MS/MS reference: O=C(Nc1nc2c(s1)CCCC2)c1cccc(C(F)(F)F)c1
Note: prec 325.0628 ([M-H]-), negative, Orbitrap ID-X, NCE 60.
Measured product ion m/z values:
TALL [above 30% of base peak]: m/z 145.0266, 152.0409, 213.0278
MEDIUM [5-30%]: m/z 264.0635, 297.0315, 150.9967, 325.0626, 298.0520
